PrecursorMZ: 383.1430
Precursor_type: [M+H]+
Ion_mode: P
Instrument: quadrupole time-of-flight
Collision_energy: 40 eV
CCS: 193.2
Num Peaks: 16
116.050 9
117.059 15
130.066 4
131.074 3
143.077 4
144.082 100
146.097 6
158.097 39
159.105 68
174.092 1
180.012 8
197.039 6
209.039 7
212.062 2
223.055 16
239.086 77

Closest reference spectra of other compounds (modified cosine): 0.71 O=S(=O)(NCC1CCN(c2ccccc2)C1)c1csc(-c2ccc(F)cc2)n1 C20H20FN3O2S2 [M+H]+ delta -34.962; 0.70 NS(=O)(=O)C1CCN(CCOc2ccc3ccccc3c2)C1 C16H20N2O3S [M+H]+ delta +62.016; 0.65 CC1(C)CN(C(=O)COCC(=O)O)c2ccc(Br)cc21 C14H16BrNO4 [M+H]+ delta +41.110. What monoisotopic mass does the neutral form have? 382.1351. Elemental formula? C21H22N2O3S. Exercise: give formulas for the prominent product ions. 180.012 C8H6NO2S+, 159.105 C11H13N+, 158.097 C11H12N+, 146.097 C10H12N+, 144.082 C10H10N+, 130.066 C9H8N+. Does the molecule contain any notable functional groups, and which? aniline nitrogen; sulfonamide; benzene ring. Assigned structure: CC1Cc2cc(S(N)(=O)=O)ccc2N1CCOc1cccc2ccccc12.
